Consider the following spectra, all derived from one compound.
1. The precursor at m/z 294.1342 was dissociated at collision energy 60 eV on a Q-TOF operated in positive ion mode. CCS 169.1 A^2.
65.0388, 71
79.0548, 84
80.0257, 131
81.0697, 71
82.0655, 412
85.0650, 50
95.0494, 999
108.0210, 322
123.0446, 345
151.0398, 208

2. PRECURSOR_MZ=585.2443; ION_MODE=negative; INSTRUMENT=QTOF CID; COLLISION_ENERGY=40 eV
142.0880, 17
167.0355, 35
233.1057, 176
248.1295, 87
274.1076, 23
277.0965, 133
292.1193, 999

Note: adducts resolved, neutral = 293.1269 from 294.1342 as [M+H]+; 293.1258 from 585.2443 as [2M-H]-.
formula	C15H19NO5
fragments	from the [2M-H]- precursor, 292.1193 C15H18NO5-; 248.1295 C14H18NO3-
smiles	COc1ccc(O)c(C(=O)N2CCC(CC(=O)O)CC2)c1
name	2-[1-(2-hydroxy-5-methoxybenzoyl)piperidin-4-yl]acetic acid
